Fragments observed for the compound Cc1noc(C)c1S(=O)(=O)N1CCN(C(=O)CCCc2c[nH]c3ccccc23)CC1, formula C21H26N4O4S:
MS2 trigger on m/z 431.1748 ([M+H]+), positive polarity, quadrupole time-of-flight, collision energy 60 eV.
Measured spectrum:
<peaks>
85.076   8 <C4H9N2+>
98.060   4 <C5H8NO+>
99.068   3
100.076   4 <C5H10NO+>
115.055   3 <C9H7+>
117.058   14 <C8H7N+>
117.070   4
127.054   2 <C10H7+>
127.100   2
130.065   100 <C9H8N+>
132.079   4
141.069   2
143.074   15 <C10H9N+>
144.081   58 <C10H10N+>
158.097   23 <C11H12N+>
167.073   12
168.081   36 <C12H10N+>
186.092   40 <C12H12NO+>
</peaks>
Collision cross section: 197.8
